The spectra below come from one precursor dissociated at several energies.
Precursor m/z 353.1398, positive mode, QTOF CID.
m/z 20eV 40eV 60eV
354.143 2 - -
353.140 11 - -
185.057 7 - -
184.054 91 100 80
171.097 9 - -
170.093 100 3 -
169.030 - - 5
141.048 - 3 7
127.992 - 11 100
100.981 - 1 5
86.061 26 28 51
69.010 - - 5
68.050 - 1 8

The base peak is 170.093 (C7H12N3O2+) when the collision energy is low and 127.992 (C3H2N3OS+) when it is high.
1. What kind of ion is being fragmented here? [M+H]+
2. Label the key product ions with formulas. 184.054 C7H10N3OS+; 170.093 C7H12N3O2+; 127.992 C3H2N3OS+; 86.061 C4H8NO+
3. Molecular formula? C14H20N6O3S
4. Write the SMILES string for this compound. n1nc(NC(=O)N2CC(O)CC2c2nc(C)no2)sc1C(C)(C)C
